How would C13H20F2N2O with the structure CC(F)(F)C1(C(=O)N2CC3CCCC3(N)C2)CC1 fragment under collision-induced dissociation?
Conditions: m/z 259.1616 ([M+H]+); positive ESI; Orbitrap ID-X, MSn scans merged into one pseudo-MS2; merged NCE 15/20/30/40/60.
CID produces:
less abundant (5-30%): 59.0291 / 93.0698 / 110.0964 / 113.0397 / 130.0662 / 202.1226 / 222.1290 / 259.1617. abundant (>30%): 65.0385 / 85.0447 / 219.1494 / 239.1556.
